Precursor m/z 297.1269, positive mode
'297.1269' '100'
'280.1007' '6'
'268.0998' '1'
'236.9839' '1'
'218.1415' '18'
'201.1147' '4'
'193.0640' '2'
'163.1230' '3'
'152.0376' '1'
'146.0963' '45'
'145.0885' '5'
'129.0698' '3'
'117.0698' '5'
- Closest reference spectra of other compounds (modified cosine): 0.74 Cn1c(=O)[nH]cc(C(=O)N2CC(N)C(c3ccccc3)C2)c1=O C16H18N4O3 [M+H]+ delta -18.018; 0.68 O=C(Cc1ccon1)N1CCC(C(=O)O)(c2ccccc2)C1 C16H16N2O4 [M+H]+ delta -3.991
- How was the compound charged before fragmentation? [M+H]+
- Formula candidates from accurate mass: C14H20N2O3S (+0.5 ppm), C14H17F5O (-1.1 ppm), C14H18ClFN4 (-2.6 ppm), C9H21ClN6OS (+3.4 ppm), C9H15F3N6O2 (-4.2 ppm); 16 CHNOPSFCl formulas within 5 ppm
- From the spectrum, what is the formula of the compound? C14H20N2O3S
- Identify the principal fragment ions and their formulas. 280.1007 C14H18NO3S+; 218.1415 C13H18N2O+; 146.0963 C10H12N+; 145.0885 C10H11N+; 117.0698 C9H9+
- Loss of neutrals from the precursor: H3N (ammonia) to 280.1007
- Groups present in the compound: amide; sulfone; primary amine; benzene ring; pyrrolidine
- Predicted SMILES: CC(C(=O)N1CC(N)C(c2ccccc2)C1)S(C)(=O)=O
- Which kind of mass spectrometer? Orbitrap ID-X
- Collision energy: 20% (normalized)
